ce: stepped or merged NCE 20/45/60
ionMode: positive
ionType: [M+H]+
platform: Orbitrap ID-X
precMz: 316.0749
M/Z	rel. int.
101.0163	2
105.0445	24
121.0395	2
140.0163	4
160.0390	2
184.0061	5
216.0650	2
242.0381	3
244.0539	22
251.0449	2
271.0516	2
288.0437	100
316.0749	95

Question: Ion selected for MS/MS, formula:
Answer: C15H14N3O3S+
Question: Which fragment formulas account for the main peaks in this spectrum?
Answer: 288.0437 C13H10N3O3S+, 244.0539 C12H10N3OS+, 242.0381 C12H8N3OS+
Question: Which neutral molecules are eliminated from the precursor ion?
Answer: C2H4 (ethylene) to 288.0437
Question: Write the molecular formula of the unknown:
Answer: C15H13N3O3S
Question: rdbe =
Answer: 11
Question: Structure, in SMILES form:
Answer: CCOC(=O)c1sc2nc(-c3ccncc3)[nH]c(=O)c2c1C
